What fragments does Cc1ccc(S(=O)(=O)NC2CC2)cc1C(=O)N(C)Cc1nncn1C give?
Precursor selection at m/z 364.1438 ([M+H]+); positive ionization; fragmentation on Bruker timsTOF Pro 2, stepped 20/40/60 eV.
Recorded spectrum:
**over 30%** 238.054 [C11H12NO3S+],364.144 [C16H22N5O3S+]
**5 to 30%** 89.039 [C7H5+],90.046 [C7H6+],91.054 [C7H7+],118.042,130.067 [C9H8N+],131.077
